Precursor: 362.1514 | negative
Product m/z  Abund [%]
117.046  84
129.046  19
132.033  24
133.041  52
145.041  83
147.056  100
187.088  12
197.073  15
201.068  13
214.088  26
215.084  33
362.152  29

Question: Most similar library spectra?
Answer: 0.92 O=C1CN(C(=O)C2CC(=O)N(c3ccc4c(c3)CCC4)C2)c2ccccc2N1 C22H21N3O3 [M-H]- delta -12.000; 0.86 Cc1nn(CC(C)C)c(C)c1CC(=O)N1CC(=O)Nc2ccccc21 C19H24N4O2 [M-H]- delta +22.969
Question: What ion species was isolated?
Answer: [M-H]-
Question: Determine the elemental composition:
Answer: C21H21N3O3
Question: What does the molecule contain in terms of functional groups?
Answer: amide; lactam; benzene ring
Question: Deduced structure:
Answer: CCc1ccccc1N1CC(C(=O)N2CC(=O)Nc3ccccc32)CC1=O
Question: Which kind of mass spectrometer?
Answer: Bruker timsTOF Pro 2
Question: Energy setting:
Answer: 40 eV
Question: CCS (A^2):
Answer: 189.0
